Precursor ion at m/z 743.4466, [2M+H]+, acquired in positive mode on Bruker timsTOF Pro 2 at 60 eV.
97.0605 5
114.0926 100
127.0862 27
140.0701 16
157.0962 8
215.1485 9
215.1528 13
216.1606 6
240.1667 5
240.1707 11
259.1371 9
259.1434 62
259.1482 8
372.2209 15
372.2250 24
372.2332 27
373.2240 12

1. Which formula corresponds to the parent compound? C21H29N3O3
2. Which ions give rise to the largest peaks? 259.1434 C15H19N2O2+; 240.1707 C12H22N3O2+; 215.1528 C14H19N2+; 157.0962 C7H13N2O2+; 140.0701 C7H10NO2+; 127.0862 C6H11N2O+; 114.0926 C6H12NO+
3. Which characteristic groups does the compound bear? amide; urea; benzene ring; piperidine; pyrrolidine
4. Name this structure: N-[1-(3-phenylpropanoyl)piperidin-4-yl]-2-oxa-6-azaspiro[3.4]octane-6-carboxamide
5. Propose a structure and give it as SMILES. O=C(CCc1ccccc1)N1CCC(NC(=O)N2CCC3(COC3)C2)CC1
